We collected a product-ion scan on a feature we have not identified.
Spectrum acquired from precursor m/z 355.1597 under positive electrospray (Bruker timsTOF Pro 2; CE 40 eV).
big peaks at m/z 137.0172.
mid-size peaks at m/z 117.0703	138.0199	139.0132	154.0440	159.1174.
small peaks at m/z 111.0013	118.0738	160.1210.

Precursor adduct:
[M+H]+
Neutral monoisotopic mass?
354.1514
Deduce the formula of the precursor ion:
C19H23N4OS+
Label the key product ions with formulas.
159.1174 C12H15+, 154.0440 C6H8N3S+, 137.0172 C6H5N2S+, 117.0703 C9H9+
m/z 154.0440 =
C6H8N3S+
Which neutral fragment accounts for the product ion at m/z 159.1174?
C7H8N4OS
Top-ranked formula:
C19H22N4OS
Q: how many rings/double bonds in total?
11
Substructure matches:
urea; benzene ring; imidazole; thiazole
Output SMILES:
CC1(C)CCC(NC(=O)NCc2cn3ccsc3n2)c2ccccc21
